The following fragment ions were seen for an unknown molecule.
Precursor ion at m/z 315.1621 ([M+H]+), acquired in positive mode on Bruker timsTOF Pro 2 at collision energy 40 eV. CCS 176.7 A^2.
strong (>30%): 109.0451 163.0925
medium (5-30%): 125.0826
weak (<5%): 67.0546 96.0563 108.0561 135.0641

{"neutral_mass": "314.1543", "precursor_ion": "C17H20FN4O+", "fragments": "163.0925 C11H12F+, 125.0826 C5H9N4+, 109.0451 C7H6F+, 67.0546 C5H7+", "diagnostic_ions": "109.0451 = fluorobenzyl", "formula": "C17H19FN4O", "rdbe": "10", "groups": "amide, aniline nitrogen, benzene ring, pyrimidine, aryl fluoride", "smiles": "Nc1ccnc(CNC(=O)C2(c3ccc(F)cc3)CCCC2)n1"}
